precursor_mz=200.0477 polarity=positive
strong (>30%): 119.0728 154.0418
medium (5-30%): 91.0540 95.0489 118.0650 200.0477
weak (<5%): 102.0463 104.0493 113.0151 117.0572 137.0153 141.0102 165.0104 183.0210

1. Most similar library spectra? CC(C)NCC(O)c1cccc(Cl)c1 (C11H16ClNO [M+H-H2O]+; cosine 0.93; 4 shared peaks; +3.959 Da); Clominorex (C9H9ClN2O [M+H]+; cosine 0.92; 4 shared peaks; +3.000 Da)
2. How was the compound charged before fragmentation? [M+H]+
3. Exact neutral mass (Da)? 199.0400
4. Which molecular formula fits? C9H10ClNO2
5. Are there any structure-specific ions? 91.0540 = benzyl/tropylium
6. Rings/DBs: 5
7. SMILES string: NC(Cc1ccc(Cl)cc1)C(=O)O
8. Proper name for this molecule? Fenclonine
9. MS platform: Orbitrap ID-X
10. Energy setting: stepped or merged NCE 15/20/60
